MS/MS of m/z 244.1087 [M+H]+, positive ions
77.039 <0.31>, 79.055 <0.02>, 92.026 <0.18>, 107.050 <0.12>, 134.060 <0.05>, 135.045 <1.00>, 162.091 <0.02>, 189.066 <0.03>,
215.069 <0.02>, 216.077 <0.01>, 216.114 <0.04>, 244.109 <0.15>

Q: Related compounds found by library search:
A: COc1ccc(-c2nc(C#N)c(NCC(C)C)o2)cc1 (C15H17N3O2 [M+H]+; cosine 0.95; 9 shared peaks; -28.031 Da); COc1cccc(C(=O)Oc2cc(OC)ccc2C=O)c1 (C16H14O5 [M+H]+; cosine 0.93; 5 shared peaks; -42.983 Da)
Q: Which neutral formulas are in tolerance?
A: C7H19Cl2N5 (-1.3 ppm), C13H13N3O2 (+2.7 ppm), C10H17ClF3N (+5.2 ppm), C7H15F2N3O4 (-6.7 ppm), C9H19ClFNO3 (-9.6 ppm); 14 CHNOPSFCl formulas within 10 ppm
Q: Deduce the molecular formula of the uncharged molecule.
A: C13H13N3O2
Q: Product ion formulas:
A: 216.114 C12H14N3O+; 107.050 C7H7O+; 92.026 C4H2N3+; 77.039 C6H5+
Q: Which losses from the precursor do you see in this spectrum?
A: CO (carbon monoxide) to 216.114
Q: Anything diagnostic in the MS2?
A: 77.039 = phenyl
Q: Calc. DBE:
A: 9
Q: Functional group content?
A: methoxy; nitrile; benzene ring
Q: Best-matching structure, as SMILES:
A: CCNc1oc(-c2ccc(OC)cc2)nc1C#N
Q: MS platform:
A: Bruker timsTOF Pro 2
Q: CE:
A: 20/40/60 eV combined
Q: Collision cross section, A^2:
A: 158.5
